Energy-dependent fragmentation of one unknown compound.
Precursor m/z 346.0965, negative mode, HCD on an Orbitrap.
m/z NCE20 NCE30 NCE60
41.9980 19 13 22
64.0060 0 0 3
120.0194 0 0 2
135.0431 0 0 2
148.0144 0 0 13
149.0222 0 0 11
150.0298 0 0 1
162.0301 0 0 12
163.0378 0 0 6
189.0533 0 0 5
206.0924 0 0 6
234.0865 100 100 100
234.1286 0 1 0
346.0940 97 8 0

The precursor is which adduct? [M-H]-
Fragment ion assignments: 162.0301 C7H4N3O2-, 149.0222 C6H3N3O2-, 148.0144 C6H2N3O2-, 41.9980 CNO-
Formula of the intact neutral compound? C17H18ClN3O3
Assigned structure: O=C1NC2=C(C(=O)N(CC3CCCO3)C2)C(c2ccccc2Cl)N1
